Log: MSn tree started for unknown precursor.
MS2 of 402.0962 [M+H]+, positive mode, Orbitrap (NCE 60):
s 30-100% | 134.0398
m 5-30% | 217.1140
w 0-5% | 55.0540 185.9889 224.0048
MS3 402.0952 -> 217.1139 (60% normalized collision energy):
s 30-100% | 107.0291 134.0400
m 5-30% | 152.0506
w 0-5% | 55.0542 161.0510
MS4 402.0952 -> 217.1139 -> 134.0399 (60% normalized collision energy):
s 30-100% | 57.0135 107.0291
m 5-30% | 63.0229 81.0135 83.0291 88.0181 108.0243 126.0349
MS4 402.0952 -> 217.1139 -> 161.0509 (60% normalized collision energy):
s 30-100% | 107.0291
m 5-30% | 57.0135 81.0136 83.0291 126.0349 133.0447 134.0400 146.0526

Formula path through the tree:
C19H18ClFN5S+ -(C6H4ClN3S)-> C13H14FN2+ -(C5H9N)-> C8H5FN+
C19H18ClFN5S+ -(C6H4ClN3S)-> C13H14FN2+ -(C4H8)-> C9H6FN2+
Predicted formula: C19H17ClFN5S. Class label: Benzylpiperidines. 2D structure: N#Cc1cc(CN2CCC(Nc3ncnc4sc(Cl)cc34)CC2)ccc1F.
